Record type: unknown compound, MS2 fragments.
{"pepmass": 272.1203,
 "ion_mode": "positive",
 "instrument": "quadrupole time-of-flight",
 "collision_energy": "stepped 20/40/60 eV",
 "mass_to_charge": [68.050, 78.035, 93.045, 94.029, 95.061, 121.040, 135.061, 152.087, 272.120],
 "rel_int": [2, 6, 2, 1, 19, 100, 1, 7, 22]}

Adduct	[M+H]+
Neutral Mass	271.1121
Precursor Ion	C15H15FN3O+
Fragments	152.087 C9H11FN+, 121.040 C6H5N2O+, 95.061 C5H7N2+
Formula	C15H14FN3O
Rdbe	10
Groups	urea, benzene ring, pyridine, aryl fluoride
Smiles	O=C(Nc1cccnc1)NC1(c2cccc(F)c2)CC1
